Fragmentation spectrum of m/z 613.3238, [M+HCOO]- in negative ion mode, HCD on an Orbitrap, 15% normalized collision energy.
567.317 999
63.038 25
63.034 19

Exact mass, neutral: 568.3261. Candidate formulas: C31H44N4O6 (-0.9 ppm), C37H42F2N2O (-1.6 ppm), C21H45ClF4N8O3 (+2.9 ppm), C28H51ClF2N2O3S (-3.7 ppm), C21H45FN10O5S (-4.1 ppm); 125 CHNOPSFCl formulas within 5 ppm. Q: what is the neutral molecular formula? C31H44N4O6. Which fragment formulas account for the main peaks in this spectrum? 567.317 C31H43N4O6-. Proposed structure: CC(C)CC1NC(=O)C(Cc2ccccc2)NC(=O)C(CCCCCC(=O)C2CO2)NC(=O)C2CCCCN2C1=O.
